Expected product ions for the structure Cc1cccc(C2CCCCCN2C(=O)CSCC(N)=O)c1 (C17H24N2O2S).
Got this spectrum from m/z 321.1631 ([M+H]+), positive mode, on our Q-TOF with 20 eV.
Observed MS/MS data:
105.070	10	C8H9+
131.086	8	C10H11+
143.087	5	C11H11+
159.118	5	C12H15+
171.118	10	C13H15+
173.133	7	C13H17+
185.133	47
190.160	22	C13H20N+
202.160	15	C14H20N+
276.142	83	C16H22NOS+
304.137	100	C17H22NO2S+
321.163	77	C17H25N2O2S+
